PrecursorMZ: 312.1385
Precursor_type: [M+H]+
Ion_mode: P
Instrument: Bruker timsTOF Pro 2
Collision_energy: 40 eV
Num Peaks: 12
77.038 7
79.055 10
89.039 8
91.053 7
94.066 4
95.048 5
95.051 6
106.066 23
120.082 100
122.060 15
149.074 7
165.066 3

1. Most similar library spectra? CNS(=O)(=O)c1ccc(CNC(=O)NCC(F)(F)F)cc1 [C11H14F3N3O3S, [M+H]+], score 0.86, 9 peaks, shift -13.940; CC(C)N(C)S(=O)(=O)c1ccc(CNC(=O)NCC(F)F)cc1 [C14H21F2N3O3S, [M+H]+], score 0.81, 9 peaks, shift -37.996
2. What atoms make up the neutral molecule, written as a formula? C14H21N3O3S
3. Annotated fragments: 122.060 C7H8NO+; 106.066 C7H8N+; 95.048 C6H7O+; 94.066 C6H8N+; 91.053 C7H7+; 89.039 C7H5+; 79.055 C6H7+; 77.038 C6H5+
4. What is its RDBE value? 6
5. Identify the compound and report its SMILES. CNS(=O)(=O)c1ccc(CNC(=O)NCC2CCC2)cc1
